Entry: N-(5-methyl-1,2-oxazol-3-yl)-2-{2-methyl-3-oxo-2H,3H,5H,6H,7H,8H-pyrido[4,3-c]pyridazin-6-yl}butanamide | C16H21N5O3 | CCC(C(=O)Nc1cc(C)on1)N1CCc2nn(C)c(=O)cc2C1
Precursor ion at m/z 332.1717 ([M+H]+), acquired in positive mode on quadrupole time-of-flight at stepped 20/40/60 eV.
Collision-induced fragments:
| m/z | rel. int. | ion |
|---|---|---|
| 107.0608 | 2 | C6H7N2+ |
| 121.0766 | 3 | C7H9N2+ |
| 122.0734 | 2 | C6H8N3+ |
| 123.0924 | 2 | C7H11N2+ |
| 150.0675 | 7 | C7H8N3O+ |
| 164.0826 | 11 | C8H10N3O+ |
| 165.0903 | 32 |  |
| 169.0977 | 4 | C8H13N2O2+ |
| 178.1344 | 2 | C10H16N3+ |
| 206.1300 | 100 | C11H16N3O+ |
| 332.1726 | 12 | C16H22N5O3+ |
Ion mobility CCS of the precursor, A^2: 181.1
